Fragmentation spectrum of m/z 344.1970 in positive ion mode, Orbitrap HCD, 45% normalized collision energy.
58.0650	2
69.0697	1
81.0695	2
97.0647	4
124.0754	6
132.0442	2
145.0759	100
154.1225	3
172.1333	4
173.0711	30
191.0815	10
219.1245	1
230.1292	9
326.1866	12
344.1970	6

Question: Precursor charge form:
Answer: [M+H]+
Question: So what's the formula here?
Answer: C19H25N3O3
Question: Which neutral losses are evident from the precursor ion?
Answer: H2O (water) to 326.1866
Question: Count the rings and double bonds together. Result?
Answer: 9
Question: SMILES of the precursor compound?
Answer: Cc1cccn2cc(CC(=O)N3CC(C)OC4(CCOCC4)C3)nc12
